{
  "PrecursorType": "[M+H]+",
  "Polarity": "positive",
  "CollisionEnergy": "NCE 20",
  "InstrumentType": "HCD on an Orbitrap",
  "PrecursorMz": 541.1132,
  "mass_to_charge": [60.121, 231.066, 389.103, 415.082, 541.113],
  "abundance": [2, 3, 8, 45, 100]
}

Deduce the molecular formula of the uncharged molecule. C30H20O10. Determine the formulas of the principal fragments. 415.082 C24H15O7+; 389.103 C23H17O6+. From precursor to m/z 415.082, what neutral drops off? C6H6O3. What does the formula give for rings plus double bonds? 21. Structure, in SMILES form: O=C1c2c(O)cc(O)cc2OC(c2ccc(O)cc2)C1c1c(O)cc(O)c2c(=O)cc(-c3ccc(O)cc3)oc12. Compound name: Volkensiflavone. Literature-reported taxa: Garcinia multiflora, Garcinia macrophylla and others.
